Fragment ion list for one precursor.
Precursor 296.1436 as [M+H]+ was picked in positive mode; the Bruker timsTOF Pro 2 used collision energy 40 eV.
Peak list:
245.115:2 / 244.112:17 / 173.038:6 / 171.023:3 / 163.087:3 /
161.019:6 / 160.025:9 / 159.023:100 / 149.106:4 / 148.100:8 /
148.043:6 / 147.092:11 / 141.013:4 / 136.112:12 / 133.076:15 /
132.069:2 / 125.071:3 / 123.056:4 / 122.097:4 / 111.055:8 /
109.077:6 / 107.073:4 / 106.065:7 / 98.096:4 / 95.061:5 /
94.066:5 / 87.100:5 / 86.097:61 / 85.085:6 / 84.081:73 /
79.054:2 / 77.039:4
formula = C14H21N3O2S
smiles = CC#CCn1nc(C)c(S(=O)(=O)N2CCCCC2)c1C
